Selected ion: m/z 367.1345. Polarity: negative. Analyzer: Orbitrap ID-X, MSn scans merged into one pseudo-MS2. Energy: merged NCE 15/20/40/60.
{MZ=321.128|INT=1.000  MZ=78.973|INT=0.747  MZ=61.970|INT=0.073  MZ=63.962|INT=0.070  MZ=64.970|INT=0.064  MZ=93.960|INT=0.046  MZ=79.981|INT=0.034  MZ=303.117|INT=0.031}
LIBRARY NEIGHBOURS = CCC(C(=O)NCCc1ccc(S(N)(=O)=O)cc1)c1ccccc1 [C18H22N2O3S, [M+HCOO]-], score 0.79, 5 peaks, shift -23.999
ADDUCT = [M+HCOO]-
FORMULA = C16H22N2O3S
FRAGMENTS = 321.128 C16H21N2O3S-; 303.117 C16H19N2O2S-; 79.981 H2NO2S-; 78.973 HNO2S-; 64.970 HO2S-; 63.962 O2S-; 61.970 NOS-
SMILES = NS(=O)(=O)Cc1cccc(C(=O)NC2CC23CCCCC3)c1
